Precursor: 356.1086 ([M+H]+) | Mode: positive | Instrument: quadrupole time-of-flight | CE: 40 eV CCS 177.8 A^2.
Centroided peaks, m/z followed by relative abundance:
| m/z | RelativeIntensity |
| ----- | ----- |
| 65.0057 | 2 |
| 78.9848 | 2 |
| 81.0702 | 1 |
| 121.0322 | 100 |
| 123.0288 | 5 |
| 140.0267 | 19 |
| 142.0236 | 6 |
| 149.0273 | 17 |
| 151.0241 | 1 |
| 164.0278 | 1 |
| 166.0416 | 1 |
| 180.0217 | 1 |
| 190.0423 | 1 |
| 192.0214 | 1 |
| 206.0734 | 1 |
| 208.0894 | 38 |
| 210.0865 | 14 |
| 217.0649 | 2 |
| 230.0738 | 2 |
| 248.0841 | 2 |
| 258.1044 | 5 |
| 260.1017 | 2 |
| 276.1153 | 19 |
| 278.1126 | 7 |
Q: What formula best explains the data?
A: C17H22ClNO3S
Q: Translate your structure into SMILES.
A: CS(=O)(=O)CCCC(=O)N1CC2(CCCC2)c2cccc(Cl)c21
Q: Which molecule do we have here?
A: 1-{7'-chloro-1',2'-dihydrospiro[cyclopentane-1,3'-indol]-1'-yl}-4-methanesulfonylbutan-1-one
